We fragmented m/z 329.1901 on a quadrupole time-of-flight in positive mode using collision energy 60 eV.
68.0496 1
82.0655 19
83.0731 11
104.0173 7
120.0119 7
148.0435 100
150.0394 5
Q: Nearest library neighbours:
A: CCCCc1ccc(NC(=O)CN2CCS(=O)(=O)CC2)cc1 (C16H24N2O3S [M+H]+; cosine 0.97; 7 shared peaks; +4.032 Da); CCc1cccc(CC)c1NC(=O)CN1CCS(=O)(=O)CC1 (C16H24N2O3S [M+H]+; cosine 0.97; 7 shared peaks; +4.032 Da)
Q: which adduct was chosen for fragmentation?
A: [M+H]+
Q: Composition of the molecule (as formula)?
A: C16H28N2O3S
Q: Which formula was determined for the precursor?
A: C16H29N2O3S+
Q: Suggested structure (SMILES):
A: C1CCCC(N(CC2CC2)C(=O)CN2CCS(=O)(=O)CC2)C1
Q: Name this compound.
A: N-cyclohexyl-N-(cyclopropylmethyl)-2-(1,1-dioxo-1lambda6-thiomorpholin-4-yl)acetamide
